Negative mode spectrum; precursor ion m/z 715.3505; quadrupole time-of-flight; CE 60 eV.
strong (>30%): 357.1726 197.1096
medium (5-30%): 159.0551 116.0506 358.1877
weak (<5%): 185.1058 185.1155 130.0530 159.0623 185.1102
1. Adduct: [2M-H]-
2. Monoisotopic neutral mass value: 358.1794
3. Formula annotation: C22H22N4O
4. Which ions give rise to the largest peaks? 357.1726 C22H21N4O-, 197.1096 C13H13N2-, 159.0551 C9H7N2O-, 116.0506 C8H6N-
5. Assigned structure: c1(C)cc(C#N)ccc1C(=O)N1CCC(Cc2nc3ccccc3[nH]2)CC1
6. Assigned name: 4-{4-[(1H-1,3-benzodiazol-2-yl)methyl]piperidine-1-carbonyl}-3-methylbenzonitrile
